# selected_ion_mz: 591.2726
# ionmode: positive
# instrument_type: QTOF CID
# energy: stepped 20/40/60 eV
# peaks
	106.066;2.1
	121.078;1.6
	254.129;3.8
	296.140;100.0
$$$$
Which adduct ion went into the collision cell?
[2M+H]+
Exact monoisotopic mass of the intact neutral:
295.1321
What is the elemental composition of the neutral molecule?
C17H17N3O2
Functional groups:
amide, lactam, benzene ring, pyridine
Identify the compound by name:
N-(2-oxo-1,2,3,4-tetrahydroquinolin-7-yl)-2-(pyridin-3-yl)propanamide
SMILES:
CC(C(=O)Nc1ccc2c(c1)NC(=O)CC2)c1cccnc1
